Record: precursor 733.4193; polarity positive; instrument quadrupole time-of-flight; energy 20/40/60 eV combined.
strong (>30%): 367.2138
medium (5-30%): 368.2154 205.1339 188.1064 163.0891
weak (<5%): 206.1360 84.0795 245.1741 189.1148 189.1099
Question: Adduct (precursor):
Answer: [2M+H]+
Question: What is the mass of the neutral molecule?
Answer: 366.2056
Question: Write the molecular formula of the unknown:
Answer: C21H26N4O2
Question: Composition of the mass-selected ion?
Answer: C42H53N8O4+
Question: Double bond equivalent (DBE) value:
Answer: 11
Question: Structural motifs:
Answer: amide, benzene ring, piperidine, pyrazole
Question: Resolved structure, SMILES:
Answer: O=C(Cc1n[nH]c2c1CCCC2)NC1CCCN(C(=O)c2ccccc2)C1
Question: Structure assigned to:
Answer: N-(1-benzoylpiperidin-3-yl)-2-(4,5,6,7-tetrahydro-1H-indazol-3-yl)acetamide
